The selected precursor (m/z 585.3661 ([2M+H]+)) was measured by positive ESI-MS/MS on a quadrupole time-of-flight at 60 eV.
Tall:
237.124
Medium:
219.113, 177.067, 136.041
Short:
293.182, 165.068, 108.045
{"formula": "C16H24N2O3", "smiles": "Cc1cc(C(=O)N2CCC(OC(C)(C)C)CC2)cc(O)n1"}
